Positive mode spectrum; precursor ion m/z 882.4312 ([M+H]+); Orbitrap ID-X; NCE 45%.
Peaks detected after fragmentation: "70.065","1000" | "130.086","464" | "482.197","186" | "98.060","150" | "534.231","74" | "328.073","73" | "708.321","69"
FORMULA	C49H55N9O7
GROUPS	amide; methoxy; carbamate; benzene ring; indole; pyrrolidine; imidazole
SMILES	COC(=O)NC(C(=O)N1CCCC1c1ncc(-c2ccc3c(c2)OC(c2ccccc2)n2c-3cc3cc(-c4cnc(C5CCCN5C(=O)C(NC(=O)OC)C(C)C)[nH]4)ccc32)[nH]1)C(C)C
NAME	Elbasvir
